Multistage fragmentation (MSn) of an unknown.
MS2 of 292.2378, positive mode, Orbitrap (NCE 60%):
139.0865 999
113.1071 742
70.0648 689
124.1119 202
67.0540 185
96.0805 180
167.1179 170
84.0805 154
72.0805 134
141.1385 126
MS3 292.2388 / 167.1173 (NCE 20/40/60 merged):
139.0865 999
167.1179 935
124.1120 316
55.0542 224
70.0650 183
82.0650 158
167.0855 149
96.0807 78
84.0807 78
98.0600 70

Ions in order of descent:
C17H30N3O+, minus C8H15N gives C9H15N2O+
Q: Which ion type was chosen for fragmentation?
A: [M+H]+
Q: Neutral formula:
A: C17H29N3O
Q: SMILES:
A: O=C(NCC12CCC(CC1)C2)N1CCC(N2CCCC2)C1
